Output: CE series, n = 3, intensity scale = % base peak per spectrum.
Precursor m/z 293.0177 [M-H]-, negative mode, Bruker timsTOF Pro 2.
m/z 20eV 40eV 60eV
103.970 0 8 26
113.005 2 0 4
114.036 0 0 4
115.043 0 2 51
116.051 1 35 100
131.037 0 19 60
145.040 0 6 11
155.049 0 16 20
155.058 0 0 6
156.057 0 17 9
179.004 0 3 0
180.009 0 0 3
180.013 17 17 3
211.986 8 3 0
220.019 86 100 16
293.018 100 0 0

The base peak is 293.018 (C11H9N4O2S2-) when the collision energy is low and 116.051 (C8H6N-) when it is high.
1. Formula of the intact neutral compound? C11H10N4O2S2
2. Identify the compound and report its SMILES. Cc1nnc(NS(=O)(=O)c2ccc(CC#N)cc2)s1
3. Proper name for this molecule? 4-(cyanomethyl)-N-(5-methyl-1,3,4-thiadiazol-2-yl)benzene-1-sulfonamide
